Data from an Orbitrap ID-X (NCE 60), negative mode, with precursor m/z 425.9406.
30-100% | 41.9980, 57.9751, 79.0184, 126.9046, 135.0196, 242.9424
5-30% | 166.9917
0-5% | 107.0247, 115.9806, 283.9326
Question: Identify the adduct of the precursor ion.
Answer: [M-H]-
Question: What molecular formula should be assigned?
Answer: C14H10IN3O3S
Question: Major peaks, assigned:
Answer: 166.9917 C6H3N2O2S-; 135.0196 C6H3N2O2-; 126.9046 I-; 107.0247 C5H3N2O-; 57.9751 CNS-; 41.9980 CNO-
Question: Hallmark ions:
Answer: 126.9046 = iodide; 41.9980 = cyanate
Question: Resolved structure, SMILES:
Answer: O=C(CSc1nnc(-c2ccco2)o1)Nc1ccc(I)cc1
